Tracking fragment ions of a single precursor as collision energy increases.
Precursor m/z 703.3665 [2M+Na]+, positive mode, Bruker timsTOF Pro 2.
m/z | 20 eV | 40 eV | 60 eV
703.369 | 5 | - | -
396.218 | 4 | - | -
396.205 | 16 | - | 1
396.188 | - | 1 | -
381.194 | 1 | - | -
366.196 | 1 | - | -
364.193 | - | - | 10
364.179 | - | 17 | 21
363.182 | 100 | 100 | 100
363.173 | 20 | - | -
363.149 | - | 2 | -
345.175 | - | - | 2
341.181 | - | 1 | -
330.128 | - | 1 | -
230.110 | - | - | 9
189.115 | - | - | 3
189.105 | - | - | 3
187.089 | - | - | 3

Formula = C19H24N4O2
Smiles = O=C(COc1ccc2c(c1)CCC2)NCc1nnc2n1CCCCC2
